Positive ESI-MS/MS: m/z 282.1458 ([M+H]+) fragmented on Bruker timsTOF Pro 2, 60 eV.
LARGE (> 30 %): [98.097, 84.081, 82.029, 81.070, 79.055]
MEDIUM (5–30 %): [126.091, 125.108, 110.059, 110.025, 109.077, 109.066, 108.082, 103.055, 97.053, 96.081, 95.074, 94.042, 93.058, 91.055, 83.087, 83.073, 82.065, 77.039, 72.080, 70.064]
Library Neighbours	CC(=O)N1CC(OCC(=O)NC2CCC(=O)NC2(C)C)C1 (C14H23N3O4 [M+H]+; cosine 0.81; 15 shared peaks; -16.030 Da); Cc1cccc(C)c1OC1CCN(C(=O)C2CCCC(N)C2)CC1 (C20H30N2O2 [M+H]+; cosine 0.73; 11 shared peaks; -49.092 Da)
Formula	C13H19N3O4
Diagnostic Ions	84.081 = tetrahydropyridinium (piperidine type)
Smiles	CC1(C)NC(=O)CCC1NC(=O)c1conc1COC
Name	N-(2,2-dimethyl-6-oxopiperidin-3-yl)-3-(methoxymethyl)-1,2-oxazole-4-carboxamide
